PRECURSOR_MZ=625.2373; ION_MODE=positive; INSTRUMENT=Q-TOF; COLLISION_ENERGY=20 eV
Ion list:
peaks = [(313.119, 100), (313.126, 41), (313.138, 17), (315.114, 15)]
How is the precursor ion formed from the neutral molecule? [2M+H]+. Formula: C14H20N2O4S.
